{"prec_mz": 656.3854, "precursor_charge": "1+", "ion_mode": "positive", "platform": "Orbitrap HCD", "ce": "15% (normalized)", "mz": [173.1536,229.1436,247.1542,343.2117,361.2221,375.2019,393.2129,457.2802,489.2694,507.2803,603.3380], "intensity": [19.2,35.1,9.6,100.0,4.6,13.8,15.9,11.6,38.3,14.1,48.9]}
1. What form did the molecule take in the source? [M+NH4]+
2. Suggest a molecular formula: C30H54O14
3. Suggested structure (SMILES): CCC(C)C(O)C(=O)OC(C(=O)OC(C(=O)OC(C(=O)OCC(O)C(O)C(O)C(O)CO)C(C)CC)C(C)CC)C(C)CC
